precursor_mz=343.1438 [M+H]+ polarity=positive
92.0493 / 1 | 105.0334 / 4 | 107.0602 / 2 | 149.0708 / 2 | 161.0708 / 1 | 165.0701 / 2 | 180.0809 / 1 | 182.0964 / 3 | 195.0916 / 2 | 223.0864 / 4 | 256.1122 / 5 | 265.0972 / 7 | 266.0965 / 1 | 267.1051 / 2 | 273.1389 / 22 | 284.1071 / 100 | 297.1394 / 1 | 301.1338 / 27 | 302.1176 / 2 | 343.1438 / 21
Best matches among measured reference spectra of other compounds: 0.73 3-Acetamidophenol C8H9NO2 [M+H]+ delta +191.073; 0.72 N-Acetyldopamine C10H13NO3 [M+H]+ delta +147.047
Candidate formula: C22H18N2O2
Main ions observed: 301.1338 C20H17N2O+, 284.1071 C20H14NO+, 273.1389 C19H17N2+, 265.0972 C16H13N2O2+, 256.1122 C19H14N+, 223.0864 C14H11N2O+, 105.0334 C7H5O+
Proposed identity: 2-methyl-4,6,6-triphenyl-4H-1,3,4-oxadiazin-5(6H)-one
SMILES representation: c1ccc(C2(c3ccccc3)OC(C)=NN(c3ccccc3)C2=O)cc1
Which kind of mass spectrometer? Orbitrap ID-X
Energy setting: NCE 20%
